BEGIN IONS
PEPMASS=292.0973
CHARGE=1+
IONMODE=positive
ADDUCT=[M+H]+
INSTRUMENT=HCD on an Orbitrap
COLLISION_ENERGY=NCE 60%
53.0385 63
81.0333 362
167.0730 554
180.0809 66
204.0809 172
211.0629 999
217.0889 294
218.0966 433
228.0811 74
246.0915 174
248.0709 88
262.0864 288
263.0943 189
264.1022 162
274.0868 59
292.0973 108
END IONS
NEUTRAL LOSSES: CH2O (formaldehyde) to 262.0864; CH2O2 (formic acid (or H2O + CO)) to 246.0915
FORMULA: C18H13NO3
SMILES: O=C(O)c1c2c(nc3ccccc13)C(=Cc1ccco1)CC2
